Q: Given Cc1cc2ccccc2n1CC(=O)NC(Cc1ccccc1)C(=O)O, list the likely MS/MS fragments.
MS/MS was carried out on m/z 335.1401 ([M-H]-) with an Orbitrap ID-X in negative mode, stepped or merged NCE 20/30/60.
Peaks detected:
41.998|66 "CNO-",
72.008|112 "C2H2NO2-",
129.057|42 "C9H7N-",
130.065|135 "C9H8N-",
144.081|203 "C10H10N-",
147.044|251 "C9H7O2-",
164.070|999 "C9H10NO2-",
187.086|124 "C11H11N2O-",
199.086|25 "C12H11N2O-",
291.148|109 "C19H19N2O-",
335.138|293 "C20H19N2O3-"
